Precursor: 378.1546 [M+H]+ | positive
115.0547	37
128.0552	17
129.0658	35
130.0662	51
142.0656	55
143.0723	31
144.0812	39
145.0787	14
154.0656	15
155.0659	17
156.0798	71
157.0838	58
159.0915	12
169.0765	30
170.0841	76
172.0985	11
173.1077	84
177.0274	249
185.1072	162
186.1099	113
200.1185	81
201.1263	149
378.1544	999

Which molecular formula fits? C18H18F3N5O. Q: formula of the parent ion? C18H19F3N5O+. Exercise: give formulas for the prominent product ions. 185.1072 C12H13N2+, 177.0274 C6H4F3N2O+, 173.1077 C11H13N2+. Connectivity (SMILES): CN(C)c1cc(CNC(=O)c2cnn(CC(F)(F)F)c2)c2ccccc2n1. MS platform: Bruker timsTOF Pro 2. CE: 20/40/60 eV combined. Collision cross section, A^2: 191.0.
